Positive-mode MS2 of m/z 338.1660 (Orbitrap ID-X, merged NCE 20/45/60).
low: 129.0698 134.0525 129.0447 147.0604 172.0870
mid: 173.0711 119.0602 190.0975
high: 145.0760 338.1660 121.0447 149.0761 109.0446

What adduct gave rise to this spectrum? [M+H]+
Calculate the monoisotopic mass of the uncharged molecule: 337.1590
Which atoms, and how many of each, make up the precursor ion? C20H21FN3O+
List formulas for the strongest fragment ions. 190.0975 C10H12N3O+, 173.0711 C10H9N2O+, 149.0761 C10H10F+, 145.0760 C9H9N2+, 129.0698 C10H9+, 121.0447 C8H6F+, 119.0602 C7H7N2+, 109.0446 C7H6F+
Which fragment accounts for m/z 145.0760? C9H9N2+
For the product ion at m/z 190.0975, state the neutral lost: C10H9F
Identify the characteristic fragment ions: 109.0446 = fluorobenzyl
Elemental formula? C20H20FN3O
Total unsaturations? 12
Can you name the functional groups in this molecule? amide, benzene ring, pyridine, imidazole, aryl fluoride
What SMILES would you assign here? Cc1cccn2c(CC(=O)NCC3(c4ccc(F)cc4)CC3)cnc12
